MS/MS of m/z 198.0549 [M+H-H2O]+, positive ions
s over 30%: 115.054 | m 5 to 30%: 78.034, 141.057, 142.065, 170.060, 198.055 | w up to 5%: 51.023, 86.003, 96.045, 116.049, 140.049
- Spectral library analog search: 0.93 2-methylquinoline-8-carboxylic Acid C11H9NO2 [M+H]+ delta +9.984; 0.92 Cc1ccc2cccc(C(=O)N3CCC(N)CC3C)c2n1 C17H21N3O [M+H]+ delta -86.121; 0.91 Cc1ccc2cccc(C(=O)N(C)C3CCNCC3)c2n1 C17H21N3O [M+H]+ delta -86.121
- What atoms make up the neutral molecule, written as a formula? C12H9NO3
- Peak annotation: 170.060 C11H8NO+, 142.065 C10H8N+, 141.057 C10H7N+
- Which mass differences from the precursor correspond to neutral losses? CO (carbon monoxide) to 170.060
- Translate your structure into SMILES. O=C(O)c1ncccc1Oc1ccccc1
- Instrument: Orbitrap ID-X
- CE: NCE 60%
